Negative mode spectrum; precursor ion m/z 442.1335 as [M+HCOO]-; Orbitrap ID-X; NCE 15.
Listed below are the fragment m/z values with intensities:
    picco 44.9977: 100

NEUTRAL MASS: 397.1350
CANDIDATE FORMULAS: C20H17F2N5O2 (+0.7 ppm), C25H20ClN3 (+1.8 ppm), C11H24Cl2F3N7O (-4.7 ppm); 65 CHNOPSFCl formulas within 5 ppm
FORMULA: C20H17F2N5O2
PRECURSOR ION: C21H18F2N5O4-
GROUPS: benzene ring, aryl fluoride
SMILES: Cc1c(-c2nc(Cc3cccc(F)c3)no2)nnn1CCOc1ccc(F)cc1
NAME: 5-{1-[2-(4-fluorophenoxy)ethyl]-5-methyl-1H-1,2,3-triazol-4-yl}-3-[(3-fluorophenyl)methyl]-1,2,4-oxadiazole
